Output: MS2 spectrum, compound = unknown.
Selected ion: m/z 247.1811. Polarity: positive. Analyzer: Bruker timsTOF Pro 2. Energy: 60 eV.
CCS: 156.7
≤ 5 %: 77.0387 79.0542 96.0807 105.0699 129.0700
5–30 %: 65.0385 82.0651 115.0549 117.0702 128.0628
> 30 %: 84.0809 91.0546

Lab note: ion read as [M+H]+, so M = 247.1811 - 1.0073 = 246.1738 Da.
The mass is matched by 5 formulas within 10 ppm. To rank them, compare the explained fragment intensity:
C15H22N2O +2.5 ppm, 100%
C8H19FN8 +8.7 ppm, 59%
C12H23FN2O2 -2.2 ppm, 37%
C13H27O2P -4.2 ppm, 0%
Formula C15H22N2O matches the most product ion signal (+2.5 ppm, 6 rings plus double bonds).
Product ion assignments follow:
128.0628 C10H8+, loss of C5H15N2O
117.0702 C9H9+, loss of C6H14N2O
115.0549 C9H7+, loss of C6H16N2O
91.0546 C7H7+, loss of C8H16N2O; benzyl/tropylium
84.0809 C5H10N+, loss of C10H13NO
82.0651 C5H8N+, loss of C10H15NO
65.0385 C5H5+, loss of C10H18N2O
Fragment-to-structure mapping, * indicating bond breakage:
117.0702 *C(*)CCc1ccccc1
115.0549 *C(*)CCc1ccccc1
91.0546 *Cc1ccccc1
All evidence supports C15H22N2O with the connectivity CNC(=O)CN1CCCC1CCc1ccccc1.
